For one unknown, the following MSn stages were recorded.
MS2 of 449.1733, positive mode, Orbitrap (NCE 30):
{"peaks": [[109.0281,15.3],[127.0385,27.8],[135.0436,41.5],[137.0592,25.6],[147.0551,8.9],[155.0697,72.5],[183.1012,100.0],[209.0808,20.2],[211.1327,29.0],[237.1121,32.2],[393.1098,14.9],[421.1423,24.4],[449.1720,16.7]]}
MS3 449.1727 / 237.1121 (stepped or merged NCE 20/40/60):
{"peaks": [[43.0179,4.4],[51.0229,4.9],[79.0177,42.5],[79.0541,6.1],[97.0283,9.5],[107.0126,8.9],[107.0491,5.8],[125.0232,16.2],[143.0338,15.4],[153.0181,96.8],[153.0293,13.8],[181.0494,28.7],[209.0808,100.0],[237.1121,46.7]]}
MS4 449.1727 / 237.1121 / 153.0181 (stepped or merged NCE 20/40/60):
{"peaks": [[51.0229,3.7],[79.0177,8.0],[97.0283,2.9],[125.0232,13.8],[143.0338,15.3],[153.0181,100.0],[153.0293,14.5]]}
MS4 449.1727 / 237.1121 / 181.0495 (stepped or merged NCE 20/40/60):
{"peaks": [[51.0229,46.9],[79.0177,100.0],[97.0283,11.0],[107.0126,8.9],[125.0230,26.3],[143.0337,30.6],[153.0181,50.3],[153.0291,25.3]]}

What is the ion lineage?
C22H29N2O6S+, minus C9H12N2O2S gives C13H17O4+, minus C4H8 gives C9H9O4+
Which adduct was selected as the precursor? [M+H]+. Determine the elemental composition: C22H28N2O6S. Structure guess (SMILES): CCOc1c(OCC)cc(C(=O)Nc2ccc(N3CCCS3(=O)=O)cc2)cc1OCC.
